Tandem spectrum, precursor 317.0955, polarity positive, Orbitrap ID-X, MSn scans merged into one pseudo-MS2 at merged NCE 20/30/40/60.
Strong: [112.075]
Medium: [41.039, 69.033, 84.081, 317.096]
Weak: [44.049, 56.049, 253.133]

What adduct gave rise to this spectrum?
[M+H]+
Which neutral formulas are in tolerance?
C16H16N2O3S (+0.2 ppm), C15H18ClFO4 (+1.5 ppm), C10H22Cl2N4OS (-2.9 ppm), C11H17ClN6OS (+2.9 ppm), C10H19Cl2FN4O2 (+4.2 ppm); 33 CHNOPSFCl formulas within 5 ppm
Q: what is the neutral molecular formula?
C16H16N2O3S
List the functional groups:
lactam, aniline nitrogen, sulfonamide, benzene ring
Connectivity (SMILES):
O=C1CCCN1CCN1c2cccc3cccc(c23)S1(=O)=O
